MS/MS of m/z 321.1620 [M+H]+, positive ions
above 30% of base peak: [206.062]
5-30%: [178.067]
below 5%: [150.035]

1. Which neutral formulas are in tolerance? C17H21FN2O3 (+3.4 ppm), C15H23F3N2S (+4.1 ppm), C13H20N8S (+4.9 ppm), C12H22ClFN6O (+6.1 ppm), C22H21FO (-9.1 ppm); 36 CHNOPSFCl formulas within 10 ppm
2. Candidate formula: C17H21FN2O3
3. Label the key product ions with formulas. 206.062 C11H9FNO2+; 178.067 C10H9FNO+; 150.035 C8H5FNO+
4. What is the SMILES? C1CC(=O)N(c2ccc(F)c(C(=O)N3CCC(C)(O)CC3)c2)C1
5. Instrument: Bruker timsTOF Pro 2
6. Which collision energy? 40 eV
7. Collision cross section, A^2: 174.9
